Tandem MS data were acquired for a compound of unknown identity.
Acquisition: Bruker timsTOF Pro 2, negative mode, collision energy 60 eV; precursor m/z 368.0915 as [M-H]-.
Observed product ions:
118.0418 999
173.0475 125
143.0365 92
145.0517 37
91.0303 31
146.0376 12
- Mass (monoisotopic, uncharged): 369.0993
- Which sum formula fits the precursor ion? C18H15ClN5O2-
- What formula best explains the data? C18H16ClN5O2
- Putative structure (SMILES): O=C(NCc1nc2cccnc2[nH]1)c1cc(N2CCCC2=O)ccc1Cl
